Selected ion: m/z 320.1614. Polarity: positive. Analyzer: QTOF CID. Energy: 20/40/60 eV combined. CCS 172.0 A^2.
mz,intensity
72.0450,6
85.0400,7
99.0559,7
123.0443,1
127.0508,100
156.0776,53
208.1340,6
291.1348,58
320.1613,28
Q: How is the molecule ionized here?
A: [M+H]+
Q: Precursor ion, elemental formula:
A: C16H22N3O4+
Q: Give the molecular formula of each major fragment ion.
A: 291.1348 C15H19N2O4+; 156.0776 C6H10N3O2+; 127.0508 C5H7N2O2+
Q: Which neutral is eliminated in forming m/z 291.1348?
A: CH3N
Q: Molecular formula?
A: C16H21N3O4
Q: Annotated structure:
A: CC1(C)Cc2cccc(OCCNC(=O)C3CNC(=O)N3)c2O1
